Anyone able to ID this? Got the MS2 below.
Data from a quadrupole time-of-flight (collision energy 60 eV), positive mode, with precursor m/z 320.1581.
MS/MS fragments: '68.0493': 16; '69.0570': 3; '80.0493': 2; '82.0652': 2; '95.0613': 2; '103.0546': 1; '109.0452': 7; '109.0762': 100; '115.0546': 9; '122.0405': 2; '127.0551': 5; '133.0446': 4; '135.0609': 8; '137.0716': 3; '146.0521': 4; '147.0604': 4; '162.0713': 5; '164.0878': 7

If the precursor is [M+H]+, then M = 320.1581 - 1.0073 = 319.1508 Da.
Of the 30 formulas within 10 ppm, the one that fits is C17H19F2N3O (+3.8 ppm, RDBE 9).
Which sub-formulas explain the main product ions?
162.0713 C10H9FN+, loss of C7H11FN2O
147.0604 C10H8F+, loss of C7H12FN3O
135.0609 C9H8F+, loss of C8H12FN3O
115.0546 C9H7+, loss of C8H13F2N3O
109.0762 C6H9N2+, loss of C11H11F2NO
109.0452 C7H6F+, loss of C10H14FN3O; fluorobenzyl
68.0493 C4H6N+, loss of C13H14F2N2O
Substructures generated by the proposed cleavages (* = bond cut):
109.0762 *Cc1c(C)n[nH]c1C
This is 2-(3,5-dimethyl-1H-pyrazol-4-yl)-1-[3-fluoro-3-(2-fluorophenyl)pyrrolidin-1-yl]ethan-1-one (C17H19F2N3O): Cc1n[nH]c(C)c1CC(=O)N1CCC(F)(c2ccccc2F)C1
FYI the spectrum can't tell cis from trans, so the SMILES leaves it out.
